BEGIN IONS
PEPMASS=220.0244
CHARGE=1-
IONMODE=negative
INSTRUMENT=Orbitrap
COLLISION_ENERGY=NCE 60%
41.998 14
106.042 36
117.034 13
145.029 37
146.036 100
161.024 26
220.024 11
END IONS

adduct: [M-H]-
candidate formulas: C8H9F2NO2S (-2.4 ppm), C5H7F4NO4 (+2.5 ppm), C11H8FNOS (+2.8 ppm), C10H7NO5 (-3.4 ppm); 6 CHNOPSFCl formulas within 5 ppm
formula: C10H7NO5
precursor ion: C10H6NO5-
fragments: 161.024 C9H5O3-; 146.036 C9H6O2-; 145.029 C9H5O2-; 117.034 C8H5O-
rdbe: 8
smiles: Cc1cc(=O)oc2c([N+](=O)[O-])c(O)ccc12
name: 7-Hydroxy-4-methyl-8-nitrocoumarin
